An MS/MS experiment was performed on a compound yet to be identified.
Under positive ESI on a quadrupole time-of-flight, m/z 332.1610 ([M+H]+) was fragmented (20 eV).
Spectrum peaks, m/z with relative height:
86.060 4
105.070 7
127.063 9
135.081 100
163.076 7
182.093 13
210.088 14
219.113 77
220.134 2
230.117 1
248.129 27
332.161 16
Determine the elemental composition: C17H21N3O4. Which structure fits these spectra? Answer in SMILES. Cc1nnc(C2COCCN2C(=O)COc2c(C)cccc2C)o1.
